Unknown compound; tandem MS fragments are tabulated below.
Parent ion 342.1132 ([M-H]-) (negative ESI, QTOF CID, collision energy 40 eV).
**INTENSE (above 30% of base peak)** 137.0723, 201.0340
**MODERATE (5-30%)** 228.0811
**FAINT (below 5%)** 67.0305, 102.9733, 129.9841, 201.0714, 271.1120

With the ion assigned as [M-H]-, the free molecule has mass 342.1132 + 1.0073 = 343.1205.
69 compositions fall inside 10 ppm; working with C14H21N3O5S (+0.8 ppm; RDBE 6).
MS2 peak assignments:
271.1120 C12H19N2O3S-, loss of C2HNO2
228.0811 C9H14N3O2S-, loss of C5H6O3
201.0340 C7H9N2O3S-, loss of C7H11NO2
137.0723 C7H9N2O-, loss of C7H11NO4S
102.9733 C2HNO2S-, loss of C12H19N2O3
Structural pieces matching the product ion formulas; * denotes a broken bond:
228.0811 *C1N(S(=O)(=O)c2cnn(*)c2)CCC1(C)C
201.0340 *S(=O)(=O)c1cnn(C2CCOC2)c1
137.0723 *c1cnn(C2CCOC2)c1
All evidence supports C14H21N3O5S with the connectivity C1CC(n2cc(S(=O)(=O)N3CCC(C)(C)C3C(=O)O)cn2)CO1.
